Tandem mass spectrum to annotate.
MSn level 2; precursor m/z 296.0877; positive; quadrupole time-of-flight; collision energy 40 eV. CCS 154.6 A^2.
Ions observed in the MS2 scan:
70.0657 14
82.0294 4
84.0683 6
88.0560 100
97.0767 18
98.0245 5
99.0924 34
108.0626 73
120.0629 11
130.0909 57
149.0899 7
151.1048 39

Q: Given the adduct [M+H]+, what is the neutral mass? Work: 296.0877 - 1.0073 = 295.0804 Da.
Mass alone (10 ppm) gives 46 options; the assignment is C10H15F2N3O3S, error +0.7 ppm, RDBE 4.
Product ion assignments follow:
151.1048 C6H13F2N2+, loss of C4H3NO3S
130.0909 C6H11FN2+, loss of C4H5FNO3S
108.0626 C4H8F2N+, loss of C6H8N2O3S
99.0924 C5H11N2+, loss of C5H5F2NO3S
97.0767 C5H9N2+, loss of C5H7F2NO3S
88.0560 C4H7FN+, loss of C6H9FN2O3S
70.0657 C4H8N+, loss of C6H8F2N2O3S
Fragment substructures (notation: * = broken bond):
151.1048 *N1CCN(CC(F)F)CC1
99.0924 *CN1CCN(*)CC1
97.0767 *CN1CCN(*)CC1
Solution: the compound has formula C10H15F2N3O3S and SMILES O=S(=O)(Cc1ccon1)N1CCN(CC(F)F)CC1.
